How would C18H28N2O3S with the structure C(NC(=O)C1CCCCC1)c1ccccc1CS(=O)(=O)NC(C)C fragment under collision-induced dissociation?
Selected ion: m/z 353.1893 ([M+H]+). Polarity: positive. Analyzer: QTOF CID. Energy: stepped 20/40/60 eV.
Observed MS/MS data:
high (above 30% of base peak): [120.081 [C8H10N+]; 230.155 [C15H20NO+]]
mid (5-30%): [83.086 [C6H11+]; 91.055 [C7H7+]; 93.071 [C7H9+]; 118.066 [C8H8N+]; 184.043 [C8H10NO2S+]; 243.117 [C11H19N2O2S+]; 353.190 [C18H29N2O3S+]]
low (below 5%): [162.128 [C11H16N+]; 289.228]
